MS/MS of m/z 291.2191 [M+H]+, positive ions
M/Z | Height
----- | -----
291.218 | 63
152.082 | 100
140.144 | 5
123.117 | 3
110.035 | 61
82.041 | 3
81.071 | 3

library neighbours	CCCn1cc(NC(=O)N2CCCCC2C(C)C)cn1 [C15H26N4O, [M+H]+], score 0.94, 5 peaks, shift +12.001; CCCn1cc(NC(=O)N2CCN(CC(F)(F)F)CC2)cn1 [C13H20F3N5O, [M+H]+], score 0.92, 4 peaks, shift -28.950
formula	C16H26N4O
smiles	CCCn1cc(NC(=O)N2CC3(CCC3)C2C(C)C)cn1
instrument	Bruker timsTOF Pro 2
collision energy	20/40/60 eV combined
